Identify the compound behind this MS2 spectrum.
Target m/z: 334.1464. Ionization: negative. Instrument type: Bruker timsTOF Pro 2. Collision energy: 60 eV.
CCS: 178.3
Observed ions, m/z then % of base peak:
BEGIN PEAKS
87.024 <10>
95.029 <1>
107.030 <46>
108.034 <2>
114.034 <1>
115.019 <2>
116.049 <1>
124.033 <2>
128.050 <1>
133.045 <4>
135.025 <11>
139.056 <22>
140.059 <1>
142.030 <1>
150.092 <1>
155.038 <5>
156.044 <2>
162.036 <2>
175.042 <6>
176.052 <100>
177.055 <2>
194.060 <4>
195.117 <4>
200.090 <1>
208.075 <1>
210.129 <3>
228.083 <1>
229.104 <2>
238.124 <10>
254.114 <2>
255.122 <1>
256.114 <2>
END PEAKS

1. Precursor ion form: [M-H]-
2. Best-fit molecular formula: C18H22FNO4
3. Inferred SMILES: COCc1cc(C(=O)N2C(C(=O)O)CC3CCCCC32)ccc1F
